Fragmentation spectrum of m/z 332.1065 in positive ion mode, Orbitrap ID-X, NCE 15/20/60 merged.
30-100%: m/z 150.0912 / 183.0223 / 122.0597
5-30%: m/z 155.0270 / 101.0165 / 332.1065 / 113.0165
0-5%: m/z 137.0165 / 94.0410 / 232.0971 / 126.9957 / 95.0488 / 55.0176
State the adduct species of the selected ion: [M+H]+. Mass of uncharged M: 331.0991. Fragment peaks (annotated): 183.0223 C7H7N2O2S+, 155.0270 C6H7N2OS+, 150.0912 C9H12NO+, 137.0165 C6H5N2S+, 122.0597 C7H8NO+, 113.0165 C4H5N2S+, 101.0165 C3H5N2S+. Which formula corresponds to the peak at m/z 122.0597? C7H8NO+. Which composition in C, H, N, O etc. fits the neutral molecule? C16H17N3O3S. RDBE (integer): 10. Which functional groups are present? amide; lactam; benzene ring; thiazole. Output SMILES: CCOc1ccc(N2CC(C(=O)Nc3nccs3)CC2=O)cc1.
